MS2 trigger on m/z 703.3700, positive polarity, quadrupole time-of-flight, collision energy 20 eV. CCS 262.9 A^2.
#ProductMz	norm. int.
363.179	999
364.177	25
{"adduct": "[2M+Na]+", "formula": "C19H24N4O2", "fragments": "363.179 C19H24N4NaO2+", "rdbe": "10"}
